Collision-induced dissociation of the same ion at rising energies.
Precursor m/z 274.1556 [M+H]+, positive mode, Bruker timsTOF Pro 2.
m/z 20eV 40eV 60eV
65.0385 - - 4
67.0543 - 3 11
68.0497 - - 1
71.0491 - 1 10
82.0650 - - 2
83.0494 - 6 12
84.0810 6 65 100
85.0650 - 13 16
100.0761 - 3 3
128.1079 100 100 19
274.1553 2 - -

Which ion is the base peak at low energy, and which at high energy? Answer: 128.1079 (C7H14NO+) and 84.0810 (C5H10N+), respectively.
Question: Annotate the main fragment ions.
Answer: 128.1079 C7H14NO+; 85.0650 C5H9O+; 84.0810 C5H10N+; 83.0494 C5H7O+; 71.0491 C4H7O+; 67.0543 C5H7+
Question: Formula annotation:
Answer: C15H19N3O2
Question: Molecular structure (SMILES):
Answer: CN(Cc1nnc(-c2ccccc2)o1)CC1CCCO1
Question: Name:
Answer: methyl[(oxolan-2-yl)methyl][(5-phenyl-1,3,4-oxadiazol-2-yl)methyl]amine
